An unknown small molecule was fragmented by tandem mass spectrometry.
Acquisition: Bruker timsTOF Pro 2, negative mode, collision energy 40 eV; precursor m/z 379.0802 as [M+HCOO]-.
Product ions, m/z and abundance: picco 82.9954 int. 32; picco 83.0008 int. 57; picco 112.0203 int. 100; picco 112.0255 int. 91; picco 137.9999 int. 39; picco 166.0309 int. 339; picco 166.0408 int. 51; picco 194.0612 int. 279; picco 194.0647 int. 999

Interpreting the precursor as [M+HCOO]- gives M = 379.0802 - 44.9982, i.e. 334.0820 Da.
formula_candidates=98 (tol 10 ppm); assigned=C16H18N2O2S2; error=+3.1 ppm; rdbe=9
My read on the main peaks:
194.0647 C10H12NOS-, loss of C7H7NO3S
82.9954 C4H3S-, loss of C13H16N2O4S
Identified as O=C(NCc1ccsc1)C1(C(=O)NCc2ccsc2)CCC1 (molecular formula C16H18N2O2S2).
